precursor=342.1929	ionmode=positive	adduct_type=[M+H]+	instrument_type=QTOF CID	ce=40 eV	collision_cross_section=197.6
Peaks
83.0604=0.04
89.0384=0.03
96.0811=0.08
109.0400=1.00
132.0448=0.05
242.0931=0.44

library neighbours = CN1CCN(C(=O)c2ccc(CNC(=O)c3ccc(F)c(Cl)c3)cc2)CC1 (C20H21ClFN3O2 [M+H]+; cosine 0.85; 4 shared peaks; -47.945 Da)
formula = C18H23N5O2
precursor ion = C18H24N5O2+
smiles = CN1CCN(C(=O)c2ccc(CNC(=O)c3cnn(C)c3)cc2)CC1
